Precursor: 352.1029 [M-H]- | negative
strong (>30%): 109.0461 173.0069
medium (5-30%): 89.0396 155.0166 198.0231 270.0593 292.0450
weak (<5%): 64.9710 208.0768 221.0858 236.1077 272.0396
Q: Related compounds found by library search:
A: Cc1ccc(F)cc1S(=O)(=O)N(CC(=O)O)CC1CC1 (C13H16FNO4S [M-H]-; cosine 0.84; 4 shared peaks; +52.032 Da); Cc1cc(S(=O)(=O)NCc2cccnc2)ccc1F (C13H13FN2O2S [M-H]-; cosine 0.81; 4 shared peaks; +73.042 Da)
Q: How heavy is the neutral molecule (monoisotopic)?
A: 353.1097
Q: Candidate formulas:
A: C17H20FNO4S (+1.3 ppm), C19H22Cl2FN (-3.3 ppm), C18H13F2N5O (+3.9 ppm), C15H23ClF2NO2P (-6.0 ppm); 82 CHNOPSFCl formulas within 10 ppm
Q: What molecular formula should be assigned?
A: C17H20FNO4S
Q: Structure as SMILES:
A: COCC(NS(=O)(=O)c1cccc(C)c1F)c1cccc(OC)c1
Q: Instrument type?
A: Bruker timsTOF Pro 2
Q: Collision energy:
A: 40 eV
Q: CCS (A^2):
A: 176.6
